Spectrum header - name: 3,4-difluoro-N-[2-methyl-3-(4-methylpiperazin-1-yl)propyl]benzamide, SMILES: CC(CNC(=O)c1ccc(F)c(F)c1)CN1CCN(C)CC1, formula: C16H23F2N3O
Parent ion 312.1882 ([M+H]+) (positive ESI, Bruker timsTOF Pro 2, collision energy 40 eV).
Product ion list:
**> 30 %** 141.0151 [C7H3F2O+]
**5–30 %** 212.0887 [C11H12F2NO+]
**≤ 5 %** 170.0419 [C8H6F2NO+] 113.0198 [C6H3F2+] 158.0415 [C7H6F2NO+] 101.1074 [C5H13N2+]
